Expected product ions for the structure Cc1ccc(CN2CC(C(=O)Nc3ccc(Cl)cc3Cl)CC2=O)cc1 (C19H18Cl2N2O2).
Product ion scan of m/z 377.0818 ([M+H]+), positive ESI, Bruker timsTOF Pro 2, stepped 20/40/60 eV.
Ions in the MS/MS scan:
>30%	105.070
5-30%	79.054 / 77.039
<5%	103.054
Collision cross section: 191.9
